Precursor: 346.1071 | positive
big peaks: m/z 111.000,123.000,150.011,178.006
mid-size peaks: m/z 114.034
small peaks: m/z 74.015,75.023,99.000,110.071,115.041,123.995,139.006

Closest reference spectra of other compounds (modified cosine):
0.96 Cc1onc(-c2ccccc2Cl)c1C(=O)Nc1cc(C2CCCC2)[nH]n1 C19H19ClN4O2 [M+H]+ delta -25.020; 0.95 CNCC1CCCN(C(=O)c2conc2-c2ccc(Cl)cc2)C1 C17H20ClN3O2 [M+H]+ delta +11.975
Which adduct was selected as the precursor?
[M+H]+
What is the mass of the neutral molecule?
345.0993
Which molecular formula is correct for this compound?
C16H16ClN5O2
Structure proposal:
CCc1nc(CNC(=O)c2c(-c3ccccc3Cl)noc2C)n[nH]1
Best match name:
3-(2-chlorophenyl)-N-[(5-ethyl-1H-1,2,4-triazol-3-yl)methyl]-5-methyl-1,2-oxazole-4-carboxamide
Instrument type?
Bruker timsTOF Pro 2
Collision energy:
60 eV
Collision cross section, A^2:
179.6
